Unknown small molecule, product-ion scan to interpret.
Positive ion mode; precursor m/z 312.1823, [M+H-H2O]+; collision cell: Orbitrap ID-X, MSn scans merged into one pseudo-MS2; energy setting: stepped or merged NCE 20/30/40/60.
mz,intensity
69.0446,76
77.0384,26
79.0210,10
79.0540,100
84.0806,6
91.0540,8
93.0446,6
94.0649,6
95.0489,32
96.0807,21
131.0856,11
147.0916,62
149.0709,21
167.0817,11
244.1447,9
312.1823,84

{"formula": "C17H23N5O2", "smiles": "O=C(NC1CC(Cn2cccn2)CC1O)c1[nH]ncc1C1CCC1"}
